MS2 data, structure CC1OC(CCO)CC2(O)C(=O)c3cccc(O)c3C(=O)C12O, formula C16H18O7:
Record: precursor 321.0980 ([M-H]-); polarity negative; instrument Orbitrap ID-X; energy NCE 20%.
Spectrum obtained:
strong (>30%): 229.0500 [C13H9O4-] 321.0964 [C16H17O7-] 247.0604 [C13H11O5-] 219.0659 [C12H11O4-] 201.0554 [C12H9O3-]
medium (5-30%): 205.0503 [C11H9O4-] 204.0425 [C11H8O4-] 187.0400 [C11H7O3-] 259.0602 [C14H11O5-] 203.0711 [C12H11O3-] 163.0038 [C8H3O4-] 173.0244 [C10H5O3-] 190.0271 [C10H6O4-] 191.0349 [C10H7O4-] 303.0860 [C16H15O6-] 249.0759 [C13H13O5-] 189.0193 [C10H5O4-] 59.0138 [C2H3O2-] 188.0479 [C11H8O3-] 185.0609 [C12H9O2-]
